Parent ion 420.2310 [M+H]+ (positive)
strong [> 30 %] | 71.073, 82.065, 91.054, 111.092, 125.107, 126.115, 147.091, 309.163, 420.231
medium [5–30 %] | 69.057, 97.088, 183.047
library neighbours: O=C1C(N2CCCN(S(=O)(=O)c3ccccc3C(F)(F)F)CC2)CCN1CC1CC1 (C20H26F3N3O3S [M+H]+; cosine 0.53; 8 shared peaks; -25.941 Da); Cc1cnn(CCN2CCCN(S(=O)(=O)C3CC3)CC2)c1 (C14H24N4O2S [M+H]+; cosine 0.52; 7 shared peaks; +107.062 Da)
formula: C22H33N3O3S
precursor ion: C22H34N3O3S+
fragments: 309.163 C16H25N2O2S+, 147.091 C9H11N2+, 126.115 C7H14N2+, 125.107 C7H13N2+, 91.054 C7H7+
smiles: CCCc1ccc(S(=O)(=O)N2CCCN(C3CCN(CC4CC4)C3=O)CC2)cc1
name: 1-(CYCLOPROPYLMETHYL)-3-[4-(4-PROPYLBENZENESULFONYL)-1,4-DIAZEPAN-1-YL]PYRROLIDIN-2-ONE
instrument: Orbitrap ID-X, MSn scans merged into one pseudo-MS2
collision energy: stepped or merged NCE 20/40/45/60
